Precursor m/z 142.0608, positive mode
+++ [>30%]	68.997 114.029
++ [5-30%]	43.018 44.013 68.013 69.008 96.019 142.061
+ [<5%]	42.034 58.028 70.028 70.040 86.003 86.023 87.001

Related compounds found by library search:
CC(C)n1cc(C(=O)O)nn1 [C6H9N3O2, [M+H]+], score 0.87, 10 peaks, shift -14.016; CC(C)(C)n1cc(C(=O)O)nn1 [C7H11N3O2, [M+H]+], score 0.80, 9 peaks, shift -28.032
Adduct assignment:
[M+H]+
Composition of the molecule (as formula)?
C5H7N3O2
Fragment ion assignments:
114.029 C3H4N3O2+, 96.019 C3H2N3O+
Structure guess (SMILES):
CCn1nncc1C(=O)O
State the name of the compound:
1-ETHYL-1H-1,2,3-TRIAZOLE-5-CARBOXYLIC ACID
MS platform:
Orbitrap ID-X
CE:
NCE 30
